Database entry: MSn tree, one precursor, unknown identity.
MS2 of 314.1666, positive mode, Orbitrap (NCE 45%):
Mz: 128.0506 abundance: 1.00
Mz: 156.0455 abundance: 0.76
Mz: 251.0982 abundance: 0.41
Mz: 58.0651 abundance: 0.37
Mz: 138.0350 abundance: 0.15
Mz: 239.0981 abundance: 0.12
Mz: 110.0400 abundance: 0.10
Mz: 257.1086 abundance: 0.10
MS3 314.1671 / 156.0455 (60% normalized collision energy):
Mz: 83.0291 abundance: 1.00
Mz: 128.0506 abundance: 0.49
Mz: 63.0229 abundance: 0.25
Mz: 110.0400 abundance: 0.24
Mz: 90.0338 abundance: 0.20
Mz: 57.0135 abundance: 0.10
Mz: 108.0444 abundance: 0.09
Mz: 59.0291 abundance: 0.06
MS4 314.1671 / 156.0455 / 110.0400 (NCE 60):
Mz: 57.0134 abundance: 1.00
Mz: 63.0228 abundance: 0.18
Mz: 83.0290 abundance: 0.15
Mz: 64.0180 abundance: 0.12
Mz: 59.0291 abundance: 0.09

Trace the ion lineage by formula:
C18H21FN3O+, minus C8H15FN2 gives C10H6NO+
1. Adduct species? [M+H]+
2. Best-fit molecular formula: C18H20FN3O
3. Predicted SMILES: c1cc(C(=O)Nc2cccc3c2CCN(CC)C3)nc(C)c1F
